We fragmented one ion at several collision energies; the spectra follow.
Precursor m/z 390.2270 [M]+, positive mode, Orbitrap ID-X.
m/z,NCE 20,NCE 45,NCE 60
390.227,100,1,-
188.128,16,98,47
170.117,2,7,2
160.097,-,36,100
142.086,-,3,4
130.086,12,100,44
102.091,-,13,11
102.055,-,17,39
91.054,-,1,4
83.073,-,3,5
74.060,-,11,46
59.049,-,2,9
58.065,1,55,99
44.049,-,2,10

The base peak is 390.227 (C22H32NO5+) when the collision energy is low and 160.097 (C7H14NO3+) when it is high.
Empirical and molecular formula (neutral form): C22H32NO5+
What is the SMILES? CCOC(=O)C[N+]1(C)CCC(OC(=O)C(O)(c2ccccc2)C2CCCC2)C1
Proposed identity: Sofpironium
